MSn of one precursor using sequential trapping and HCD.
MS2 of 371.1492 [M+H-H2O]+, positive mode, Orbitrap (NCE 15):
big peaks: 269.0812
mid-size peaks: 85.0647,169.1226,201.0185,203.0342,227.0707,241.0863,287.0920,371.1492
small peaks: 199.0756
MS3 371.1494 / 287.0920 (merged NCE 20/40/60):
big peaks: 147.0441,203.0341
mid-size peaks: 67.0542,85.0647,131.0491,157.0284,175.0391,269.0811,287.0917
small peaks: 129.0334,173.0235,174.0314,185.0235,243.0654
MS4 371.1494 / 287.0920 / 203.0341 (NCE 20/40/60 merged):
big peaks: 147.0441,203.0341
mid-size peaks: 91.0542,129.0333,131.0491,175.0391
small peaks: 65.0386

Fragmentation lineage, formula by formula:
C21H23O6+, minus C5H8O gives C16H15O5+, minus C5H8O gives C11H7O4+
{"formula": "C21H24O7", "class": "Furanocoumarins", "name": "Heraclenol 2'-O-isovalerate", "smiles": "CC(C)CC(=O)OC(COc1c2occc2cc2ccc(=O)oc12)C(C)(C)O"}
